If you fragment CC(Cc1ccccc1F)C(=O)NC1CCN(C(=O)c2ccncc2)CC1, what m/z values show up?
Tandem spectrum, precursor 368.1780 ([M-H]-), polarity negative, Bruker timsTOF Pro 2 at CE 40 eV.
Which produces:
78.0364 4
108.0452 4 C6H6NO-
121.0430 6
142.0659 3 C10H8N-
144.0463 10
158.0611 88 C10H8NO-
158.0981 5 C11H12N-
160.0774 100
Ion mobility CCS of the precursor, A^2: 192.9
